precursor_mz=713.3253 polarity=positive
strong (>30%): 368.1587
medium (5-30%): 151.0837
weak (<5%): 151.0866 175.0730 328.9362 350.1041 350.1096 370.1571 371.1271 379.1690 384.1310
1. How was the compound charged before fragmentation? [2M+Na]+
2. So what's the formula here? C18H23N3O4
3. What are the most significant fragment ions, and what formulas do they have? 368.1587 C18H23N3NaO4+, 151.0866 C8H11N2O+, 151.0837 C6H12N2NaO+
4. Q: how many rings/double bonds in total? 9
5. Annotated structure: NC(=O)C1CCN(C(=O)NCC2(c3ccc4c(c3)OCO4)CC2)CC1
6. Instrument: Bruker timsTOF Pro 2
7. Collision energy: 60 eV
8. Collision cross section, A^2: 250.8
